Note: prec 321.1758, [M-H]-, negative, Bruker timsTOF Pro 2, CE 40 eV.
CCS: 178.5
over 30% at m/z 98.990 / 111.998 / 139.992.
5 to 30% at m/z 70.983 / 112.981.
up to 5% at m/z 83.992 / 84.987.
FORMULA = C16H26N4OS
SMILES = O=C(CSc1nnc[nH]1)N(C1CCCCC1)C1CCCCC1
